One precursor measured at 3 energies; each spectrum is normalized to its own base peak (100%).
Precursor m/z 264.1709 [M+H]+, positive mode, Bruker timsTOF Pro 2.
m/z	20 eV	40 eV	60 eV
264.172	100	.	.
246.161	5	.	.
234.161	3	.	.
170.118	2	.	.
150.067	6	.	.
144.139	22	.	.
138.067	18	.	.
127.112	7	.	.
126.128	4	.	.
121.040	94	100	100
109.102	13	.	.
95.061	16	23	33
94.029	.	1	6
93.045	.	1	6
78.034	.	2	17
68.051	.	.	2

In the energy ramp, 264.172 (C14H22N3O2+) starts as the base peak and 121.040 (C6H5N2O+) ends as it.
fragments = 144.139 C8H18NO+, 138.067 C6H8N3O+, 121.040 C6H5N2O+, 109.102 C8H13+, 95.061 C5H7N2+, 78.034 C5H4N+
formula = C14H21N3O2
smiles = CC(C)C1OCCC1CNC(=O)Nc1cccnc1
